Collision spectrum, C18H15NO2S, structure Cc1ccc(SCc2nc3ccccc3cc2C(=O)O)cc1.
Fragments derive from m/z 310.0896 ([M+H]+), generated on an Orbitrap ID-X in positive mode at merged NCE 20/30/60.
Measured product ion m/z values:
peak_mz | Int. | ion
--- | --- | ---
130.065 | 7 | C9H8N+
143.073 | 100 | C10H9N+
158.060 | 14 | C10H8NO+
175.063 | 2 | 
186.055 | 13 | C11H8NO2+
187.063 | 55 | C11H9NO2+
188.017 | 3 | C10H6NOS+
218.027 | 7 | C11H8NO2S+
231.105 | 2 | 
259.100 | 5 | 
292.079 | 11 | C18H14NOS+
310.090 | 84 | C18H16NO2S+
